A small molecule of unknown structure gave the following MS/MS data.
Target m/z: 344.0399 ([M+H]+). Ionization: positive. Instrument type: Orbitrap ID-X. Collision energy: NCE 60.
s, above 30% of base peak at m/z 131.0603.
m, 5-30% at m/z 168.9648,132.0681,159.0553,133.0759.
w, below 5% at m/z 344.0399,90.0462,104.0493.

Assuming [M+H]+, subtracting the adduct gives 344.0399 - 1.0073 = 343.0326 Da for the neutral.
Elemental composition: C16H14BrN3O, +1.7 ppm, RDBE 11.
Fragment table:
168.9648 C7H6Br+, loss of C9H9N3O
159.0553 C9H7N2O+, loss of C7H8BrN
133.0759 C8H9N2+, loss of C8H6BrNO
132.0681 C8H8N2+, loss of C8H7BrNO
131.0603 C8H7N2+, loss of C8H8BrNO
Result: N-[(3-BROMOPHENYL)METHYL]-2-{1H-PYRROLO[2,3-B]PYRIDIN-3-YL}ACETAMIDE | C16H14BrN3O | O=C(Cc1c[nH]c2ncccc12)NCc1cccc(Br)c1
